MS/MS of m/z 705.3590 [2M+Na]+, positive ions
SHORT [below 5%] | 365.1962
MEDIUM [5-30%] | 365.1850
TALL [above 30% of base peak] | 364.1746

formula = C18H23N5O2
instrument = Bruker timsTOF Pro 2
collision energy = 20 eV
ccs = 269.9
